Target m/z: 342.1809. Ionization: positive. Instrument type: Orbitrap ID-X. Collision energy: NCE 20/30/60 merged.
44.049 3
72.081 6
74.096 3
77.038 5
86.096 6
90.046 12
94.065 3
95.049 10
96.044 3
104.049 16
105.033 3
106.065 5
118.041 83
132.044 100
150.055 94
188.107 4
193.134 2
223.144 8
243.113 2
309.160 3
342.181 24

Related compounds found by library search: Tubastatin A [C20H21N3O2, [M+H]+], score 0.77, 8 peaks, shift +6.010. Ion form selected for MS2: [M+H]+. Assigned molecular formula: C19H23N3O3. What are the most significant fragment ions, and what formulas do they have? 150.055 C8H8NO2+, 132.044 C8H6NO+, 118.041 C8H6O+, 104.049 C7H6N+, 90.046 C7H6+. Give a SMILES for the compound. CCCCN(Cc1ccc(C(=O)NO)cc1)C(=O)Nc1ccccc1. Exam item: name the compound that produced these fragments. Nexturastat A.
